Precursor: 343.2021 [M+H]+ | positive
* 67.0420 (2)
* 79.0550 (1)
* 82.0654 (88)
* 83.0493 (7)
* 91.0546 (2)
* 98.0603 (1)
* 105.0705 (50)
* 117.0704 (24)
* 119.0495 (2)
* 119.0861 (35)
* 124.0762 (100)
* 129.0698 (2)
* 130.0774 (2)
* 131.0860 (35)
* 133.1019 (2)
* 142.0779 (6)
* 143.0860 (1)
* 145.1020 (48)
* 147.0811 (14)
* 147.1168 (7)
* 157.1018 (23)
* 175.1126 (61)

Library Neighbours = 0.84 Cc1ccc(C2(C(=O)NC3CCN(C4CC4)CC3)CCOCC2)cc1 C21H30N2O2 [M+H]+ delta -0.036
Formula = C20H26N2O3
Precursor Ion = C20H27N2O3+
Smiles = Cc1ccc(C2(C(=O)NC(C)c3c(C)noc3C)CCOCC2)cc1
Instrument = Bruker timsTOF Pro 2
Collision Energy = 40 eV
Ccs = 179.1
